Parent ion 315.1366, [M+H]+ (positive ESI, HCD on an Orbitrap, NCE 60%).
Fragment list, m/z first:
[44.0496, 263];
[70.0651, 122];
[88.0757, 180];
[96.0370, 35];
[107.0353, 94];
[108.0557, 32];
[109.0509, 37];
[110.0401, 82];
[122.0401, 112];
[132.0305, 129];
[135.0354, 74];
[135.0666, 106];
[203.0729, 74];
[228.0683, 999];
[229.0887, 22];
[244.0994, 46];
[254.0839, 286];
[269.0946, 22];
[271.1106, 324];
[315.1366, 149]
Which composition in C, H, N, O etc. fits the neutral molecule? C15H15FN6O
Report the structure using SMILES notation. N1(c2nc(Nc3ccc(F)cc3)nc3nc[nH]c23)CCOCC1
What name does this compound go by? N-(4-fluorophenyl)-6-morpholino-9H-purin-2-amine
